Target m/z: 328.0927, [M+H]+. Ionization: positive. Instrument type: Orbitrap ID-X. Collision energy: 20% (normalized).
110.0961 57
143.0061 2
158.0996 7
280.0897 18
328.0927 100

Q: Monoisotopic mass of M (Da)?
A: 327.0860
Q: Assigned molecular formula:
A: C16H19ClFNOS
Q: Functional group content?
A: amide, thioether, benzene ring, piperidine, pyrrolidine, aryl fluoride, aryl chloride
Q: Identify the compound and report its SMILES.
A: CSC1CC2CCC(C1)N2C(=O)Cc1c(F)cccc1Cl
